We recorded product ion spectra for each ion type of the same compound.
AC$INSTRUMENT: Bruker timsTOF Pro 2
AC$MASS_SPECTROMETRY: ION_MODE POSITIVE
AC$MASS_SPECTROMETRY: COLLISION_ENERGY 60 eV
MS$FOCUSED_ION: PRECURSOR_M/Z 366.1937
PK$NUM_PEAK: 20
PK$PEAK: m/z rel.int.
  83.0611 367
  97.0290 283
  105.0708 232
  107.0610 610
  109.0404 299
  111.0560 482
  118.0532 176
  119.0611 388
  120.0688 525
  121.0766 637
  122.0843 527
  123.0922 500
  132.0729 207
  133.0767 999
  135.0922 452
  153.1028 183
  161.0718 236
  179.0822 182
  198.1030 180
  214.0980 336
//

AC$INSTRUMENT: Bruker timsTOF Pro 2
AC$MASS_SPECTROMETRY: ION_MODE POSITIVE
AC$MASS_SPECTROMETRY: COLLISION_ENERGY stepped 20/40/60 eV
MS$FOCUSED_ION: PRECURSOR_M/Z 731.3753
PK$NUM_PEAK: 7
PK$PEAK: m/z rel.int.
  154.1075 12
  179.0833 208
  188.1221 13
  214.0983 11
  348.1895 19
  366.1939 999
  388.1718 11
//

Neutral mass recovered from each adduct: 365.1864 from 366.1937 as [M+H]+, 365.1840 from 731.3753 as [2M+H]+.
formula: C20H23N5O2
fragments: from the [M+H]+ precursor, 133.0767 C8H9N2+, 122.0843 C7H10N2+, 121.0766 C7H9N2+, 120.0688 C7H8N2+, 107.0610 C6H7N2+
smiles: Cc1cc(C)cc(-c2cc(NC(=O)C3CCOC3c3nccn3C)[nH]n2)c1
name: (2R,3R)-N-[3-(3,5-dimethylphenyl)-1H-pyrazol-5-yl]-2-(1-methyl-1H-imidazol-2-yl)oxolane-3-carboxamide
